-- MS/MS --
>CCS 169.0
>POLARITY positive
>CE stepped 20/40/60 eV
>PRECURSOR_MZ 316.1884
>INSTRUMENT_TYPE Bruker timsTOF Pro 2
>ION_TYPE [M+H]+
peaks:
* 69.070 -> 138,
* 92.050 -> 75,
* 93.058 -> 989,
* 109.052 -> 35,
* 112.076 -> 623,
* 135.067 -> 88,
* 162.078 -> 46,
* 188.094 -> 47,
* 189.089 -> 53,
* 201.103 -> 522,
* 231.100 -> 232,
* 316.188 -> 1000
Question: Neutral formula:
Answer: C15H21N7O
Question: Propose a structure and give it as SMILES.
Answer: O=C(N1CCCCC1)N1CCN(c2ncnc3nc[nH]c23)CC1
